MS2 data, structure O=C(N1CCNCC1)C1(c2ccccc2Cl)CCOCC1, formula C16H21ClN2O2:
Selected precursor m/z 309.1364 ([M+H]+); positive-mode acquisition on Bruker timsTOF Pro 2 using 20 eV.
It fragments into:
125.0162:5 151.0320:5 177.0474:5 195.0578:100 309.1372:21
